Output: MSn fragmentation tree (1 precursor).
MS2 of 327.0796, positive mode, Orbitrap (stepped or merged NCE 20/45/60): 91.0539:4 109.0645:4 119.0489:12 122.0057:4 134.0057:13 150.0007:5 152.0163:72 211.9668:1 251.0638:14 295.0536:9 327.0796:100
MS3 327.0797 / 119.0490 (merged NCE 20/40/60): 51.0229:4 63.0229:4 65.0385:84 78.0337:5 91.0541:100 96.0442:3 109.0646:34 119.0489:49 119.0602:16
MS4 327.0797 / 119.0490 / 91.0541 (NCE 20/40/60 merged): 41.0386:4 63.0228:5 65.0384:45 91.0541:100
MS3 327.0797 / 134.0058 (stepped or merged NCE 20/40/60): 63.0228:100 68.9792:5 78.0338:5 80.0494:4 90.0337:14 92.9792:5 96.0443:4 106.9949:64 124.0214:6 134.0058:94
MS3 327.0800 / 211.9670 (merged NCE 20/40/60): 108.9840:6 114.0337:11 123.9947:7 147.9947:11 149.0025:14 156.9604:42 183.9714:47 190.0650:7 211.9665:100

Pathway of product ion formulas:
C17H15N2O3S+, minus C9H8N2O2S gives C8H7O+, minus CO gives C7H7+
C17H15N2O3S+, minus C10H11NO3 gives C7H4NS+
1. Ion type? [M+H]+
2. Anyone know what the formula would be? C17H14N2O3S
3. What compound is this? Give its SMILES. c1ccc2c(NC(=O)c3cccc(C)c3)c(C(=O)OC)sc2n1
4. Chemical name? METHYL 3-(3-METHYLBENZAMIDO)THIENO[2,3-B]PYRIDINE-2-CARBOXYLATE
